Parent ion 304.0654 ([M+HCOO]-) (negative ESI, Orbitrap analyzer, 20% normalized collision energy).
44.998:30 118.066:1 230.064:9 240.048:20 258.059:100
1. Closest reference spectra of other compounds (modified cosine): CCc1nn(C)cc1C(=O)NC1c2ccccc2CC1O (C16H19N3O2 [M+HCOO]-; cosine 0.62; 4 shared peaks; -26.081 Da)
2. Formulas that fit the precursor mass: C12H7F2N5 (+0.9 ppm), C14H13NO2S (+1.9 ppm), C9H8F3N5O (-3.5 ppm); 10 CHNOPSFCl formulas within 5 ppm
3. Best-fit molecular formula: C14H13NO2S
4. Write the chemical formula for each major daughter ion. 258.059 C14H12NO2S-, 240.048 C14H10NOS-, 230.064 C13H12NOS-
5. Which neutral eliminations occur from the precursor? CH2O2 (formic acid from the adduct) to 258.059
6. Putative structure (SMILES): O=C(NC1c2ccccc2CC1O)c1ccsc1
